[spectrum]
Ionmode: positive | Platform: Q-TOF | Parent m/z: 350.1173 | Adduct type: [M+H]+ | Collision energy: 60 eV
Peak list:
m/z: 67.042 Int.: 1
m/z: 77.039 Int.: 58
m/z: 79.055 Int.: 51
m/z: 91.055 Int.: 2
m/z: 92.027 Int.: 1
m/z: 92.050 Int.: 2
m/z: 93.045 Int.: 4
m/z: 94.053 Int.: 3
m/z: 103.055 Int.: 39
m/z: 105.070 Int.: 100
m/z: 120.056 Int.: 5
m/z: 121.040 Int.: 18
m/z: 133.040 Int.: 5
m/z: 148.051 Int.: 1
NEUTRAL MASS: 349.1096
PRECURSOR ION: C16H20N3O4S+
FRAGMENTS: 133.040 C7H5N2O+; 121.040 C6H5N2O+; 120.056 C6H6N3+; 105.070 C8H9+; 103.055 C8H7+; 93.045 C5H5N2+; 77.039 C6H5+
DIAGNOSTIC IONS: 77.039 = phenyl
FORMULA: C16H19N3O4S
RDBE: 9
GROUPS: ester; methoxy; sulfonamide; benzene ring; pyrazole
NAME: methyl 3-[1-(2,4-dimethylbenzenesulfonyl)azetidin-3-yl]-1H-pyrazole-5-carboxylate
SMILES: COC(=O)c1cc(C2CN(S(=O)(=O)c3ccc(C)cc3C)C2)n[nH]1
